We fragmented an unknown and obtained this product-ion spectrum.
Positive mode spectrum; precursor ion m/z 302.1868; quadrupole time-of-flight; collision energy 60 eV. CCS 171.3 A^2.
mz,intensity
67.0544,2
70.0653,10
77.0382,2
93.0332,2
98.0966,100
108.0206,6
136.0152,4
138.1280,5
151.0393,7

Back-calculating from [M+H]+, 302.1868 - 1.0073 yields a neutral mass of 301.1795 Da.
Of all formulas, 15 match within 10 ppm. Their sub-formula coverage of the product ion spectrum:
C17H23N3O2 +1.6 ppm, 100%
C16H28ClNO2 -4.4 ppm, 97%
C12H24ClN7 +4.5 ppm, 95%
C14H27N3O2S -9.5 ppm, 97%
Looks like C17H23N3O2 is the answer: fragments fit, +1.6 ppm, RDBE 8.
Main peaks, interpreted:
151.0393 C6H5N3O2+, loss of C11H19
108.0206 C4H2N3O+, loss of C13H22O
98.0966 C6H12N+, loss of C11H12N2O2
70.0653 C4H8N+, loss of C13H16N2O2
Answer: C17H23N3O2, OCCC1CCCCN1Cc1nnc(Cc2ccccc2)o1
